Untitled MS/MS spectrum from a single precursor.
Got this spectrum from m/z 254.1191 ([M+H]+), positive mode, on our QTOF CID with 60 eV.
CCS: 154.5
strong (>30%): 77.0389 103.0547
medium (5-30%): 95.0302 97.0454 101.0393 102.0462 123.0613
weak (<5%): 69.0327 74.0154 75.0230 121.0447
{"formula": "C13H16FNO3", "groups": "carboxylic acid, amide, benzene ring, aryl fluoride", "smiles": "CC(CC(=O)O)NC(=O)C(C)c1cccc(F)c1"}
